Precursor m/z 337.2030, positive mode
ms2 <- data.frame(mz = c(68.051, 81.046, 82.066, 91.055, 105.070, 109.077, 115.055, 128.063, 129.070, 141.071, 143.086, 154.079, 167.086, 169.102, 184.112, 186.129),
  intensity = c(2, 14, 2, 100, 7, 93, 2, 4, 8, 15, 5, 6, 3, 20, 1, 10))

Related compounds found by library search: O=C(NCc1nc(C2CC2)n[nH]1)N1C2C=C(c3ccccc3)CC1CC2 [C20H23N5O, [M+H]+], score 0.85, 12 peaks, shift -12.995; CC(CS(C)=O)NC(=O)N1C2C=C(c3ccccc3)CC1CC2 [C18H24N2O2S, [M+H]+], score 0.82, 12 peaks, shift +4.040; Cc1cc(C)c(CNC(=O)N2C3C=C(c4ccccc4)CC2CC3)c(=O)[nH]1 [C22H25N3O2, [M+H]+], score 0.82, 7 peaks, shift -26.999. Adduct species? [M+H]+. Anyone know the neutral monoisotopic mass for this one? 336.1950. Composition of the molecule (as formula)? C20H24N4O. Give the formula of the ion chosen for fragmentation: C20H25N4O+. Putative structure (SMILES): CCn1ccc(CNC(=O)N2C3C=C(c4ccccc4)CC2CC3)n1. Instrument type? Bruker timsTOF Pro 2. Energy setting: 40 eV. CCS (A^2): 185.5.
